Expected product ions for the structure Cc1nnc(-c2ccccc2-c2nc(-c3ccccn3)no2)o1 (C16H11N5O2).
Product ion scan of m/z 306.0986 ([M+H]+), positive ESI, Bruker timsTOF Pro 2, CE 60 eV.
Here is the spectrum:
over 30%: [90.0339	105.0339]
5 to 30%: [77.0387 [C6H5+]	78.0337 [C5H4N+]	102.0341	130.0291 [C8H4NO+]]
up to 5%: [63.0232 [C5H3+]	64.0181	75.0235 [C6H3+]	89.0387	130.0413 [C7H4N3+]	133.0287	146.0240	160.0391]
